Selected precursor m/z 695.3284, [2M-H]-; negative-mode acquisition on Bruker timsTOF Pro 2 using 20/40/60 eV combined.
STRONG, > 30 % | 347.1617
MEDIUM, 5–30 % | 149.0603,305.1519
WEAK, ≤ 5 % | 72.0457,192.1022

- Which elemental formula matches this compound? C18H24N2O5
- Groups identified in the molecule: carboxylic acid, amide, benzene ring, morpholine
- Report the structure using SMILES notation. N(CC(=O)O)(CC1CN(C(=O)c2ccccc2CC)CCO1)C(C)=O
